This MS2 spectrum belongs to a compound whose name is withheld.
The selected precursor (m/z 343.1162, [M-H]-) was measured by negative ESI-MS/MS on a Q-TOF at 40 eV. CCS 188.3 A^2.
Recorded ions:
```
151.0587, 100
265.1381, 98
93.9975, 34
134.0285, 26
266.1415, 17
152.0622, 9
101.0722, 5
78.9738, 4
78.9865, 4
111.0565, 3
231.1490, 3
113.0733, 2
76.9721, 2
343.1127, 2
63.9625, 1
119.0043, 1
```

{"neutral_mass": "344.1228", "precursor_ion": "C15H23N2O3S2-", "formula": "C15H24N2O3S2", "groups": "amide; sulfonamide; thiophene", "smiles": "CC(C)(NS(C)(=O)=O)C(=O)NCc1cc2c(s1)CCCCC2"}
